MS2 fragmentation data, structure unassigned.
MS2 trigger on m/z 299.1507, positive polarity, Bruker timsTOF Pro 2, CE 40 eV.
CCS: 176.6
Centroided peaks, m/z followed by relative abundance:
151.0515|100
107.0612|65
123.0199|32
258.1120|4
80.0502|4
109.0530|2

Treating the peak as [M+H]+ leaves a neutral of 299.1507 - 1.0073 = 298.1434 Da.
10 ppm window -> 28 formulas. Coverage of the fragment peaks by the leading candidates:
C8H20ClFN8O +0.5 ppm, 100%
C16H18N4O2 +1.5 ppm, 100%
C13H19FN4O3 -2.3 ppm, 100%
C14H23N2O3P -4.0 ppm, 100%
C15H23ClN2O2 -4.6 ppm, 100%
Result: C16H18N4O2 (+1.5 ppm, RDBE 10). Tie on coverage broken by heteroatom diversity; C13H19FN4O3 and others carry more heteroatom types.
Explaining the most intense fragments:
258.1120 C13H14N4O2+, loss of C3H5
151.0515 C7H7N2O2+, loss of C9H12N2
123.0199 C5H3N2O2+, loss of C11H16N2
107.0612 C6H7N2+, loss of C10H12N2O2
80.0502 C5H6N+, loss of C11H13N3O2
Annotated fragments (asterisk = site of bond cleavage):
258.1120 *C(NC(=O)c1cnn2c1OCCC2)c1ccncc1
151.0515 *C(=O)c1cnn2c1OCCC2
107.0612 *NC(*)c1ccncc1
80.0502 *c1ccncc1
It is N-[1-(pyridin-4-yl)but-3-en-1-yl]-5H,6H,7H-pyrazolo[3,2-b][1,3]oxazine-3-carboxamide, C16H18N4O2; SMILES string c1cc(C(CC=C)NC(=O)c2cnn3c2OCCC3)ccn1.
